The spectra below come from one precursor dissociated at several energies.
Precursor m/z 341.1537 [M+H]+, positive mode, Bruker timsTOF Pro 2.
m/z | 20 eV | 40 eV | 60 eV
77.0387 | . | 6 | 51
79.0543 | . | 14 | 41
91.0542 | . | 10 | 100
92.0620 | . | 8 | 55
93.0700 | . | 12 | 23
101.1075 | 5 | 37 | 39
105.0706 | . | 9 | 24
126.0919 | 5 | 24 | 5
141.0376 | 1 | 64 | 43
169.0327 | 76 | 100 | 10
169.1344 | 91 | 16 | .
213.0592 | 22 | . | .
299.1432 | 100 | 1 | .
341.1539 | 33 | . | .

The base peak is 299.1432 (C14H23N2O3S+) when the collision energy is low and 91.0542 (C7H7+) when it is high.
Key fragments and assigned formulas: 299.1432 C14H23N2O3S+, 213.0592 C10H13O3S+, 169.0327 C8H9O2S+, 141.0376 C7H9OS+, 105.0706 C8H9+, 101.1075 C5H13N2+, 93.0700 C7H9+, 92.0620 C7H8+
Molecular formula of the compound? C16H24N2O4S
Inferred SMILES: CCOc1cc(C)c(C)cc1S(=O)(=O)N1CCN(C(C)=O)CC1
